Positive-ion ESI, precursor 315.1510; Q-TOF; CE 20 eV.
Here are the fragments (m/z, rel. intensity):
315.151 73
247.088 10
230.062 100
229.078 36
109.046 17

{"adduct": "[M+H]+", "formula": "C18H19FN2O2", "name": "N-cyclopentyl-2-[(2-fluorophenyl)methoxy]pyridine-3-carboxamide", "smiles": "C(=O)(NC1CCCC1)c1cccnc1OCc1ccccc1F"}
